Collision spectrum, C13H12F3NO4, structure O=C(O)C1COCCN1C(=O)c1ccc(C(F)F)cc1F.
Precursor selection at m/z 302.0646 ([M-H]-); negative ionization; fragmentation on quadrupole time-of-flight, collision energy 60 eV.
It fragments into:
85.0083 [12]
105.0146 [43]
125.0209 [100]
145.0271 [22]
Ion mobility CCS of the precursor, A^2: 165.3
